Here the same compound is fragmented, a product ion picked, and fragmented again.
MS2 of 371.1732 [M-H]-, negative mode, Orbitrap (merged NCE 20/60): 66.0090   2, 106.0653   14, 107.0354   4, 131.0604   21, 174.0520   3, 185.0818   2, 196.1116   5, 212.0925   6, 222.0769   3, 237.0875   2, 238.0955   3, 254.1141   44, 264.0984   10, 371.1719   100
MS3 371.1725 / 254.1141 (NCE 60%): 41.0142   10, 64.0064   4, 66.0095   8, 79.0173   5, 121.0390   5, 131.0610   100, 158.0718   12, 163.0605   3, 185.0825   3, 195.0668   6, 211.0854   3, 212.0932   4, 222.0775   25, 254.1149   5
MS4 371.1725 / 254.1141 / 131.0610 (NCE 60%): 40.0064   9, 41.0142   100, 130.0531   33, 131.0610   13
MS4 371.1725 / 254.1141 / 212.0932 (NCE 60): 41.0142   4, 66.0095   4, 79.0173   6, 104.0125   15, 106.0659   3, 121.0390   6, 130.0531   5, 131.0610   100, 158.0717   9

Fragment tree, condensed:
C20H19N8-, minus C8H7N gives C12H12N7-, minus CH2N2 gives C11H10N5-
What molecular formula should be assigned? C20H20N8. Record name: GNF-Pf-285. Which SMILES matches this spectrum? Cc1ccc(Nc2nc3c(N)nnc(N)c3nc2Nc2ccc(C)cc2)cc1.
